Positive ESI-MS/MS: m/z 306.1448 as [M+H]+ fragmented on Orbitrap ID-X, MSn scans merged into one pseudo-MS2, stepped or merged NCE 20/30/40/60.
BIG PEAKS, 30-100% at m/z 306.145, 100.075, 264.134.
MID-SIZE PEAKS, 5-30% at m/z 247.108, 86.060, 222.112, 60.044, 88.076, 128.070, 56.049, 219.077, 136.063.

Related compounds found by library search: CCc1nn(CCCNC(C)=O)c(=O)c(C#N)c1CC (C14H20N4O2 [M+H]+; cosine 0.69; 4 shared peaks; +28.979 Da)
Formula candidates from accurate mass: C15H19N3O4 (-0.1 ppm), C7H21ClFN7O3 (-1.0 ppm), C15H25ClFNS (-1.6 ppm), C10H20ClN7O2 (+2.7 ppm); 14 CHNOPSFCl formulas within 5 ppm
Which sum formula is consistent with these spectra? C15H19N3O4
Peak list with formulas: 264.134 C13H18N3O3+, 247.108 C13H15N2O3+, 222.112 C12H16NO3+, 100.075 C5H10NO+, 86.060 C4H8NO+
Diagnostic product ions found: 100.075 = methylene-morpholinium
Q: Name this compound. N'-{4-[2-(4-morpholinyl)-2-oxoethoxy]benzylidene}acetohydrazide
What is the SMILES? O(CC(=O)N1CCOCC1)c1ccc(C=NNC(C)=O)cc1
